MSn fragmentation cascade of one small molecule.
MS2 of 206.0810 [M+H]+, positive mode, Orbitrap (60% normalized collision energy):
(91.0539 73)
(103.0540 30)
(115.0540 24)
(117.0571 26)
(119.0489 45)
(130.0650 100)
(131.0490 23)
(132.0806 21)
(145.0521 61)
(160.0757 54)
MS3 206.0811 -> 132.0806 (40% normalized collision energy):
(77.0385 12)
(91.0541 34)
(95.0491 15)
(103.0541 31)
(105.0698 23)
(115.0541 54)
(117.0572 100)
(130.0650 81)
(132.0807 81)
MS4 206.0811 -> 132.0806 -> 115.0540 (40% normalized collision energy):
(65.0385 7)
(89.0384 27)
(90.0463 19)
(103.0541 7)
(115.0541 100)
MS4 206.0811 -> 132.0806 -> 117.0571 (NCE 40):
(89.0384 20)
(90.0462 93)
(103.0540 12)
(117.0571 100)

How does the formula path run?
C11H12NO3+ -(C2H2O3)-> C9H10N+ -(H3N)-> C9H7+
C11H12NO3+ -(C2H2O3)-> C9H10N+ -(CH3)-> C8H7N+
Molecular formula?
C11H11NO3
SMILES:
O=C(O)CN1CCc2ccccc2C1=O
